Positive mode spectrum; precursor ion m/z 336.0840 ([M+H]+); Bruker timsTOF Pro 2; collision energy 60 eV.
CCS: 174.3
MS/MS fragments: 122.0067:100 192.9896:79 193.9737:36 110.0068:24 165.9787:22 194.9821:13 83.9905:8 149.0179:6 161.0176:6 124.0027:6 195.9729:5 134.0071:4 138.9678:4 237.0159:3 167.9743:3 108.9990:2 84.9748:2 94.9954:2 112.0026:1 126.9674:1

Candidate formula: C15H17N3O2S2
What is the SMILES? CC(C)C1C(=O)NCCN1C(=O)c1csc(-c2cccs2)n1
Which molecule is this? 3-(propan-2-yl)-4-[2-(thiophen-2-yl)-1,3-thiazole-4-carbonyl]piperazin-2-one
